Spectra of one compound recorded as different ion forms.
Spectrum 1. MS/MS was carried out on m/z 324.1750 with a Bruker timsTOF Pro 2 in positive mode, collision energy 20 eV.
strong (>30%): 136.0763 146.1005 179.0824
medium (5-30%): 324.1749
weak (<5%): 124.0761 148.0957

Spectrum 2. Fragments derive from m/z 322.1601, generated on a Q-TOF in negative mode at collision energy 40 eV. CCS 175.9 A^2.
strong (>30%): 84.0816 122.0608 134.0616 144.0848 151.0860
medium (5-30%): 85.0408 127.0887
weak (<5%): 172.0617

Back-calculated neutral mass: 323.1677 from 324.1750 as [M+H]+; 323.1674 from 322.1601 as [M-H]-.
Give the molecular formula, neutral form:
C16H25N3O2S
Top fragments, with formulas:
from the [M-H]- precursor, 151.0860 C8H11N2O-, 144.0848 C7H14NS-, 134.0616 C8H8NO-, 122.0608 C7H8NO-, 84.0816 C5H10N-
Top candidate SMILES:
c1c(C)[nH]c(=O)c(CNC(=O)N2CCSC(C(C)C)C2)c1C
